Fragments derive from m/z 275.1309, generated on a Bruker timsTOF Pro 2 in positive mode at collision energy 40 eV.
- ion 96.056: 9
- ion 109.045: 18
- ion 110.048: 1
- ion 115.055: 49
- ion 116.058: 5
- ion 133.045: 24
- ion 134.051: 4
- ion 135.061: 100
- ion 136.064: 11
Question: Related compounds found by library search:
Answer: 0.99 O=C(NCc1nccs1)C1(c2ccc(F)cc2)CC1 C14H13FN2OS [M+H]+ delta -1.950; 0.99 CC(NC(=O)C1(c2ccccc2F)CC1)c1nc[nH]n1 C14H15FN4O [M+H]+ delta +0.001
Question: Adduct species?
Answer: [M+H]+
Question: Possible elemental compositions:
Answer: C11H16F2N4O2 (-1.9 ppm), C14H15FN4O (+2.3 ppm), C13H19FO5 (+7.2 ppm), C7H12F2N10 (+7.9 ppm); 21 CHNOPSFCl formulas within 10 ppm
Question: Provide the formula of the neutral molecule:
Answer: C14H15FN4O
Question: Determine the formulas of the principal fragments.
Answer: 135.061 C9H8F+, 133.045 C9H6F+, 115.055 C9H7+, 109.045 C7H6F+, 96.056 C4H6N3+
Question: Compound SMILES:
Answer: CC(NC(=O)C1(c2cccc(F)c2)CC1)c1nc[nH]n1
